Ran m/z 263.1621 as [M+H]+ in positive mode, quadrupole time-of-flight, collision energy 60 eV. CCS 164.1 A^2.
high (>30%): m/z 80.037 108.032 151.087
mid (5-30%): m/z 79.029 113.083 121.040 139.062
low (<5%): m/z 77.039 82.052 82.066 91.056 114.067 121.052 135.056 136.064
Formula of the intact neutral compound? C12H18N6O. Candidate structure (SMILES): Cc1nc(NC(=O)c2cc(CC(C)C)n[nH]2)n(C)n1.
